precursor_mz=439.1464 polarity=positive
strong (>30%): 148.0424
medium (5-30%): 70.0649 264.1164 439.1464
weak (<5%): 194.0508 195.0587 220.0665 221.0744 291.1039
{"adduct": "[M+H]+", "candidate_formulas": "C19H26N4O4S2 (-1.0 ppm), C15H19F5N8S (+4.0 ppm), C21H28Cl2N4S (-4.7 ppm), C17H31N2O5PS2 (-4.7 ppm); 132 CHNOPSFCl formulas within 5 ppm", "formula": "C19H26N4O4S2", "smiles": "COc1ccc(C)c2sc(N3CCN(C(=O)C4CCCN4S(C)(=O)=O)CC3)nc12", "instrument": "Orbitrap ID-X", "collision_energy": "NCE 45"}
